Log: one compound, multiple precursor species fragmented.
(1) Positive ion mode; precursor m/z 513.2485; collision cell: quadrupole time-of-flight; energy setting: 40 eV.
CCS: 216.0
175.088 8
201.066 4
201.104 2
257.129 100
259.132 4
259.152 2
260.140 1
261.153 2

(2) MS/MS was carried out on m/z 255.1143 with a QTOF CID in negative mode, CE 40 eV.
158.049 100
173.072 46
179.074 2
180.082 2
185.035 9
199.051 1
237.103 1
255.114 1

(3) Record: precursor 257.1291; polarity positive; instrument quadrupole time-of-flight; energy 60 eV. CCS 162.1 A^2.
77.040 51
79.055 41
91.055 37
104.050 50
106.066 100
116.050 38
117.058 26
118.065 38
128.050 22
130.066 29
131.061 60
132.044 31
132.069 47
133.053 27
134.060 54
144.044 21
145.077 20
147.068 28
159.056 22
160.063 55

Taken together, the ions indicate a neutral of 256.1206 from 513.2485 as [2M+H]+, 256.1216 from 255.1143 as [M-H]-, 256.1218 from 257.1291 as [M+H]+.
What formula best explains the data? C15H16N2O2
Note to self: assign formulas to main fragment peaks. from the [2M+H]+ precursor, 257.129 C15H17N2O2+; 201.066 C11H9N2O2+; 175.088 C10H11N2O+
Assigned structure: CC1CC1C(=O)Nc1cccc2c(=O)n(C)ccc12
